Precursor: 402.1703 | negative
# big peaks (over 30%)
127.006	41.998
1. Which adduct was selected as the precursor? [M+Cl]-
2. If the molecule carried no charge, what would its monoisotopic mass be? 367.2008
3. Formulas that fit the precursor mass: C20H25N5O2 (+0.2 ppm), C12H27ClFN9O (-0.6 ppm), C15H25F4N5O (+3.7 ppm), C17H31F2NO3S (+4.4 ppm); 18 CHNOPSFCl formulas within 5 ppm
4. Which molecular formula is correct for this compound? C20H25N5O2
5. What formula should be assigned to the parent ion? C20H25ClN5O2-
6. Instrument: Orbitrap ID-X
7. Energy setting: NCE 60%
